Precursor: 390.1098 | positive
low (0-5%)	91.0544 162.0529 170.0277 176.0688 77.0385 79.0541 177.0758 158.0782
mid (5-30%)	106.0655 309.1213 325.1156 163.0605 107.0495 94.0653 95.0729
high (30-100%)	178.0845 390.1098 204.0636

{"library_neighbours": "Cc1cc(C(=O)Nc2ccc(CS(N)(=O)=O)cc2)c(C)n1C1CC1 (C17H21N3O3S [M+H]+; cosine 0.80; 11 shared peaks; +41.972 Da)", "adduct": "[M+H]+", "formula": "C16H18F3N3O3S", "precursor_ion": "C16H19F3N3O3S+", "fragments": "309.1213 C16H16F3N2O+; 204.0636 C9H9F3NO+; 178.0845 C8H11F3N+; 107.0495 C7H7O+; 106.0655 C7H8N+", "smiles": "Cc1cc(C(=O)NCc2ccc(S(N)(=O)=O)cc2)c(C)n1CC(F)(F)F", "instrument": "Bruker timsTOF Pro 2", "collision_energy": "stepped 20/40/60 eV", "ccs": "194.1"}
